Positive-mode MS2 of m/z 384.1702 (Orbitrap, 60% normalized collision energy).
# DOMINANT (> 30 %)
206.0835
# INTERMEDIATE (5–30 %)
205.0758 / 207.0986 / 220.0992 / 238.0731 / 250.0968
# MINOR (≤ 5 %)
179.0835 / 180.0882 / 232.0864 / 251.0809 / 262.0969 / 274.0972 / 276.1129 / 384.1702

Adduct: [M+H]+. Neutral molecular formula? C24H21N3O2. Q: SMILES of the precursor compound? O=C(NC(CO)Cc1ccccc1)c1cc(-c2ccncc2)nc2ccccc12.
